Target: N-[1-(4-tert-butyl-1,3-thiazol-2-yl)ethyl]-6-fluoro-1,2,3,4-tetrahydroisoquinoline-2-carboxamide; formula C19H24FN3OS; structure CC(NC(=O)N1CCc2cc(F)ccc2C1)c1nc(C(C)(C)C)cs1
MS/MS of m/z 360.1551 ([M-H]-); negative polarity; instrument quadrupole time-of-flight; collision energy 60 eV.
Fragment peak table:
S [above 30% of base peak] at m/z 124.0213,125.0304 [C6H7NS-],140.0537 [C7H10NS-].
M [5-30%] at m/z 101.0401 [C8H5-].
W [below 5%] at m/z 81.9764,140.0851,148.0552.
